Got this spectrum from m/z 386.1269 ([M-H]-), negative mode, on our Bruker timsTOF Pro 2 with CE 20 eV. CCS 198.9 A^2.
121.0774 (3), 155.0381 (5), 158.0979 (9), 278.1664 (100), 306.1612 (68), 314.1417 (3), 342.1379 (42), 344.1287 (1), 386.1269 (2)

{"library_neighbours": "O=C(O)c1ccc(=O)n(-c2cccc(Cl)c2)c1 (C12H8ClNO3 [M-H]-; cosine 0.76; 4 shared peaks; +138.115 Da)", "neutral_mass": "387.1350", "candidate_formulas": "C20H22ClN3O3 (-2.0 ppm), C16H26ClN5S2 (+6.1 ppm), C17H29Cl2F2NS (-6.2 ppm); 108 CHNOPSFCl formulas within 10 ppm", "formula": "C20H22ClN3O3", "fragments": "342.1379 C19H21ClN3O-; 306.1612 C19H20N3O-; 278.1664 C18H20N3-; 158.0979 C11H12N-; 155.0381 C7H8ClN2-; 121.0774 C7H9N2-", "neutral_losses": "CO2 (carbon dioxide) to 342.1379", "smiles": "CC(C)c1ncc(Cl)c(C(=O)N2CCC(C(=O)O)(c3ccccc3)CC2)n1"}
